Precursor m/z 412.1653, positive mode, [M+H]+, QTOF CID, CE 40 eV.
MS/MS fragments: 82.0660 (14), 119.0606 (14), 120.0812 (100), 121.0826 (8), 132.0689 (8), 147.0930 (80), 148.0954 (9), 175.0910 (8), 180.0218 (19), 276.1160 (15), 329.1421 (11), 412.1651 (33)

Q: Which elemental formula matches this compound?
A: C20H22ClN7O
Q: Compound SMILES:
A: Cc1c(Cl)ccc2c1N(C(=O)C1CCN(c3ccc4nnnn4n3)CC1)CCC2
